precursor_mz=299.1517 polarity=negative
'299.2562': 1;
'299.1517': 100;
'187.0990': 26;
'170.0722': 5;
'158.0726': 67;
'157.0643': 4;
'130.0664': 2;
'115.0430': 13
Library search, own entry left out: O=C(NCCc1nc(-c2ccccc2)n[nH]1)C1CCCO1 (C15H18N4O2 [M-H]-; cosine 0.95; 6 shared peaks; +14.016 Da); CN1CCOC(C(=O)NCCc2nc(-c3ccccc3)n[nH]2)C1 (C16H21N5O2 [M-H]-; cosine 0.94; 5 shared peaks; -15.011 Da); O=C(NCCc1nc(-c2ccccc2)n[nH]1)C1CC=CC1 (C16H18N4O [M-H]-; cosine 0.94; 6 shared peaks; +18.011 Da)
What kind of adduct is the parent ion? [M-H]-
Possible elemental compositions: C8H22ClFN8O (+0.2 ppm), C16H20N4O2 (+1.2 ppm), C11H21ClN8 (+4.0 ppm), C15H25ClN2O2 (-4.9 ppm), C14H19F3N4 (+9.3 ppm); 25 CHNOPSFCl formulas within 10 ppm
Anyone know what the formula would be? C16H20N4O2
Annotate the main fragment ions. 187.0990 C10H11N4-; 170.0722 C10H8N3-; 158.0726 C9H8N3-
Proposed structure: CC1CCC(C(=O)NCCc2nc(-c3ccccc3)n[nH]2)O1
Which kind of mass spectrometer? Bruker timsTOF Pro 2
CE: 20/40/60 eV combined
Collision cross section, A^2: 173.5
